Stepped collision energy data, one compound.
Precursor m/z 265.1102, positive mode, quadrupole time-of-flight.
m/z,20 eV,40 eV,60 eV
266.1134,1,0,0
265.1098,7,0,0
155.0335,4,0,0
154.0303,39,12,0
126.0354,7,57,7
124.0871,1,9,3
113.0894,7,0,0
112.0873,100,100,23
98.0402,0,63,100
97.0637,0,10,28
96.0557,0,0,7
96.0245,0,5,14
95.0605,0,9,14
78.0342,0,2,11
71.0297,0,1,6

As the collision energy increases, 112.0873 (C5H10N3+) gives way to 98.0402 (C5H5FN+) as the dominant ion.
Q: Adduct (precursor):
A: [M+H]+
Q: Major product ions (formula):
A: 154.0303 C7H5FNO2+, 126.0354 C6H5FNO+, 112.0873 C5H10N3+, 98.0402 C5H5FN+, 96.0245 C5H3FN+, 95.0605 C5H7N2+, 78.0342 C5H4N+
Q: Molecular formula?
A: C12H13FN4O2
Q: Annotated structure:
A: c1(NC(=O)Cn2cc(F)ccc2=O)cc(C)nn1C
